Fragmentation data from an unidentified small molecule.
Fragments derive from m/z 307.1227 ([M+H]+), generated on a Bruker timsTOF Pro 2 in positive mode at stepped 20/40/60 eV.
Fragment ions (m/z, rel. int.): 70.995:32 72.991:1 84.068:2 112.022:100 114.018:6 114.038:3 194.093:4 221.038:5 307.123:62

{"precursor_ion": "C14H19N4O2S+", "fragments": "194.093 C9H12N3O2+; 112.022 C5H6NS+", "formula": "C14H18N4O2S", "smiles": "Cc1cc(C(=O)N2CCN(Cc3csc(C)n3)CC2)on1"}
